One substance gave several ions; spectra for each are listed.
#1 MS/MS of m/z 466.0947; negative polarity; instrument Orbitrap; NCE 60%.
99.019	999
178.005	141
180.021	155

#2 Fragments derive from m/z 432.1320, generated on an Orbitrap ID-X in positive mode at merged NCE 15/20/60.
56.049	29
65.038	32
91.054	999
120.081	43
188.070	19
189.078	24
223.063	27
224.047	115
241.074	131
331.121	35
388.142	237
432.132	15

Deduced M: 431.1253 from 466.0947 as [M+Cl]-; 431.1247 from 432.1320 as [M+H]+.
1. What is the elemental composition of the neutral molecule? C21H22ClN3O5
2. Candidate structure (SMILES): O=C(CNC(=O)OCc1ccccc1)NCCN1Cc2cc(Cl)ccc2OCC1=O
